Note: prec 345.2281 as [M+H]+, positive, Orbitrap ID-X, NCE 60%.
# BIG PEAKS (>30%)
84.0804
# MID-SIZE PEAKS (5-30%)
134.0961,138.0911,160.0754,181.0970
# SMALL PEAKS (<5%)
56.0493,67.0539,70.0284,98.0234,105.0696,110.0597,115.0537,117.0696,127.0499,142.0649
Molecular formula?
C19H28N4O2
Can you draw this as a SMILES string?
CNC1CCCN(C(=O)CCNC(=O)N2CCc3ccccc3C2)C1
